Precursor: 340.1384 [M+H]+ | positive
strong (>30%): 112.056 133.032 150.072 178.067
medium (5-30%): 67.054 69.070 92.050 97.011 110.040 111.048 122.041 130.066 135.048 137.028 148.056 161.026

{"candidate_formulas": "C17H22FNO3S (+2.0 ppm), C11H18N9O2P (-2.9 ppm), C15H19F2N5S (-5.3 ppm), C10H22F4N3O3P (-7.0 ppm), C13H24ClFN3O2P (+9.6 ppm); 51 CHNOPSFCl formulas within 10 ppm", "formula": "C17H22FNO3S", "fragments": "178.067 C10H9FNO+, 150.072 C9H9FN+, 133.032 C5H9O2S+", "smiles": "O=C(CC1CCS(=O)(=O)C1)N(c1ccccc1F)C1CCCC1", "instrument": "Bruker timsTOF Pro 2", "collision_energy": "60 eV", "ccs": "174.8"}
